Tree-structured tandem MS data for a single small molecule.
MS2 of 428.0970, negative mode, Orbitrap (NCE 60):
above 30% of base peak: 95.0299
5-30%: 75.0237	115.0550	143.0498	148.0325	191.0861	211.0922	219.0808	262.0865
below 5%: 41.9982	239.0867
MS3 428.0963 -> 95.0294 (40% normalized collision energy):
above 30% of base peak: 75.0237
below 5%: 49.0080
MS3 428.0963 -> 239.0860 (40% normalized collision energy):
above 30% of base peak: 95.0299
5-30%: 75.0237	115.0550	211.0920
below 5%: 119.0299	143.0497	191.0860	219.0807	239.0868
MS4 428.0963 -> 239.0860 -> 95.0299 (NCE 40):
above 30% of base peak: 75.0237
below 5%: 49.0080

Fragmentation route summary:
C22H19FNO5S- -(C16H15NO5S)-> C6H4F-
adduct: [M-H]-
formula: C22H20FNO5S
smiles: Cc1ccc(C(O)=C2C(=O)C(=O)N(C3CCS(=O)(=O)C3)C2c2ccccc2F)cc1
